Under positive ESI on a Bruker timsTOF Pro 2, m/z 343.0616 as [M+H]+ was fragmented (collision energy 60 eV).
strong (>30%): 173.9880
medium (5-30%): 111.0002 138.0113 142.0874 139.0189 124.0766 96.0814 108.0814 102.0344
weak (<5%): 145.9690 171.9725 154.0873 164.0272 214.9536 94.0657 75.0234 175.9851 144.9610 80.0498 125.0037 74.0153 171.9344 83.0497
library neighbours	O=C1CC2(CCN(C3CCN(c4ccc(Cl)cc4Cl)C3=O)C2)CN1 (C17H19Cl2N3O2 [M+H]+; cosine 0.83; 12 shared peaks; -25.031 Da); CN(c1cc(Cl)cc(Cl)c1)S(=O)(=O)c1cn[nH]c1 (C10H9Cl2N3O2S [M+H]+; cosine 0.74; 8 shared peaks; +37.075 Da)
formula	C15H16Cl2N2O3
fragments	173.9880 C7H6Cl2N+, 142.0874 C7H12NO2+, 138.0113 C7H5ClN+, 124.0766 C7H10NO+, 111.0002 C6H4Cl+
groups	carboxylic acid; lactam; tertiary amine; benzene ring; pyrrolidine; aryl chloride
name	1'-(2,4-dichlorophenyl)-2'-oxo-[1,3'-bipyrrolidine]-3-carboxylic acid
smiles	O=C(O)C1CCN(C2CCN(c3ccc(Cl)cc3Cl)C2=O)C1
